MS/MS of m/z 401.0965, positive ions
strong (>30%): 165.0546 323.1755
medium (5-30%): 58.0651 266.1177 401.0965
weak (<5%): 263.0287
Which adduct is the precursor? [M+H]+. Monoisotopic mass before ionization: 400.0893. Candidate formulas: C20H17FN2O4S (-0.2 ppm), C31H12O (+1.0 ppm), C23H13F5O (+1.4 ppm), C11H16F4N8S2 (+4.2 ppm); 110 CHNOPSFCl formulas within 5 ppm. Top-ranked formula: C20H17FN2O4S. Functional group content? ketone; methoxy; thioether; benzene ring; aryl fluoride. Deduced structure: COc1ccc(OC)c(C(=O)CSc2nccn(-c3cccc(F)c3)c2=O)c1. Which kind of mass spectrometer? Orbitrap ID-X. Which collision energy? NCE 15%.
